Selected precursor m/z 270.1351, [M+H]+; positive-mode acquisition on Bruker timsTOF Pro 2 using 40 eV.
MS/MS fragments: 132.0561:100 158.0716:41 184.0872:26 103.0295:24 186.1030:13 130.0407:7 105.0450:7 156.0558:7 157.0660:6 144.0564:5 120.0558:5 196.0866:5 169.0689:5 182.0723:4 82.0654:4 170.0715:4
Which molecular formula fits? C14H15N5O. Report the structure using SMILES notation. Cc1noc(C2CCN(c3ccc(C#N)cn3)CC2)n1.
